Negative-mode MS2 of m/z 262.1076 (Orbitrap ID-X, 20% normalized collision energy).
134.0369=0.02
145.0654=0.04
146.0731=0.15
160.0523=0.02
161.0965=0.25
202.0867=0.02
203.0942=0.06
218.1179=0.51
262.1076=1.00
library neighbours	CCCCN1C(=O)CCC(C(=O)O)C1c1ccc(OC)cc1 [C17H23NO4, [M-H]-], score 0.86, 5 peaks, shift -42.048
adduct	[M-H]-
candidate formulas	C8H18N5O3P (+0.6 ppm), C15H18FNS (+1.8 ppm), C14H17NO4 (-3.4 ppm); 8 CHNOPSFCl formulas within 5 ppm
formula	C14H17NO4
neutral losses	CO2 (carbon dioxide) to 218.1179
smiles	COc1ccc(C2C(C(=O)O)CCC(=O)N2C)cc1
